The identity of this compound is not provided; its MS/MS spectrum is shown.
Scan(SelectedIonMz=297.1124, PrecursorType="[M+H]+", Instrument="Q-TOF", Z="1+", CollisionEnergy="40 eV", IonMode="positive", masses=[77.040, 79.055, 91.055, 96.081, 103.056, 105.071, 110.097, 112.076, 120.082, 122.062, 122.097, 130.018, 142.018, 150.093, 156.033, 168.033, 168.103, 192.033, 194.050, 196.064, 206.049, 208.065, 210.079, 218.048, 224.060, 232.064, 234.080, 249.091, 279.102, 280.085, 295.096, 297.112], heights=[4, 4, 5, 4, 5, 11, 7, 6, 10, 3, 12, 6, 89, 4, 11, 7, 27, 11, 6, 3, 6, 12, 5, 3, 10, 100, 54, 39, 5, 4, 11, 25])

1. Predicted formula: C13H17ClN4O2
2. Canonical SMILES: O=C1NCC(O)CC12CCN(c1ncc(Cl)cn1)CC2
